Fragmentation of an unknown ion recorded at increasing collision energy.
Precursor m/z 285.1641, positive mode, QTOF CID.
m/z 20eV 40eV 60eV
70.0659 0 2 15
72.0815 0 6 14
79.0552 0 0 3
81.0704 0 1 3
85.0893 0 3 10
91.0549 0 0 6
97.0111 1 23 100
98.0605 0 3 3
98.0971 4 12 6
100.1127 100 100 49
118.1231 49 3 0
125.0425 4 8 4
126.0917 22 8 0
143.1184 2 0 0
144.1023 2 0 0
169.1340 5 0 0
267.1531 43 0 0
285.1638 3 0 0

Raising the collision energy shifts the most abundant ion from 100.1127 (C6H14N+) to 97.0111 (C5H5S+).
{"adduct": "[M+H]+", "fragments": "267.1531 C14H23N2OS+, 126.0917 C7H12NO+, 118.1231 C6H16NO+, 100.1127 C6H14N+, 98.0971 C6H12N+, 97.0111 C5H5S+, 85.0893 C5H11N+, 72.0815 C4H10N+", "formula": "C14H24N2O2S", "name": "3-ethyl-3-(2-hydroxy-2-methylpropyl)-1-[1-(thiophen-3-yl)propan-2-yl]urea", "smiles": "CCN(CC(C)(C)O)C(=O)NC(C)Cc1ccsc1"}
